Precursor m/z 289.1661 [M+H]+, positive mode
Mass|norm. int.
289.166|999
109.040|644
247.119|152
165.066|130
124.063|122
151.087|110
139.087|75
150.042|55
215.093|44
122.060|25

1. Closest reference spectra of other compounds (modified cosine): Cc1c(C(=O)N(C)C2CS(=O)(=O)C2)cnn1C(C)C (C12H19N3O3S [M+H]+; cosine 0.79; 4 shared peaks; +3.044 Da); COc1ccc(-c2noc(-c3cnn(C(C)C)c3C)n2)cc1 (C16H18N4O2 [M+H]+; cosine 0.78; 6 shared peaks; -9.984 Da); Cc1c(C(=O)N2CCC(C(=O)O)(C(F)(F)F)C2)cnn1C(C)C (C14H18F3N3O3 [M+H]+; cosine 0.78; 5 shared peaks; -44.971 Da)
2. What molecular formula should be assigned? C15H20N4O2
3. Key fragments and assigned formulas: 247.119 C12H15N4O2+; 165.066 C8H9N2O2+; 151.087 C8H11N2O+; 124.063 C6H8N2O+; 109.040 C5H5N2O+
4. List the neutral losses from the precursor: C3H6 (propene) to 247.119
5. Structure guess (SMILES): COc1ccc(NC(=O)c2cnn(C(C)C)c2C)c(C)n1
6. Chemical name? N-(6-methoxy-2-methylpyridin-3-yl)-5-methyl-1-(propan-2-yl)-1H-pyrazole-4-carboxamide
7. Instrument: Bruker timsTOF Pro 2
8. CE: 20/40/60 eV combined
9. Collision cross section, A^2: 174.8
